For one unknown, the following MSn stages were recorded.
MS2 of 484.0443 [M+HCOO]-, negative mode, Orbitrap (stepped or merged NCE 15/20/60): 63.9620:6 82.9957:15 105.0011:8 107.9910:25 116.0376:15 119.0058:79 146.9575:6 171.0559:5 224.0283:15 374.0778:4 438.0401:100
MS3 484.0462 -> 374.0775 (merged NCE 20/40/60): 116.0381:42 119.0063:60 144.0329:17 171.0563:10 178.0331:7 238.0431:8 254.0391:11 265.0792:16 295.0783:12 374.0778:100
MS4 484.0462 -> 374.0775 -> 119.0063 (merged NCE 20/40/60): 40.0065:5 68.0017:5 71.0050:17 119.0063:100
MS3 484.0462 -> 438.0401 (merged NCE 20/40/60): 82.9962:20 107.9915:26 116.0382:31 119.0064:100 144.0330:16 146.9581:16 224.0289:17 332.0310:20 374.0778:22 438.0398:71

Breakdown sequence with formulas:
C19H16F2N3O6S2- -(CH2O4S)-> C18H14F2N3O2S- -(C15H13NOS)-> C3HF2N2O-
C19H16F2N3O6S2- -(CH2O2)-> C18H14F2N3O4S2-
Formula	C18H15F2N3O4S2
Smiles	CC1CC(NC(=O)c2ccc(-c3noc(C(F)F)n3)cc2)c2ccsc2S1(=O)=O
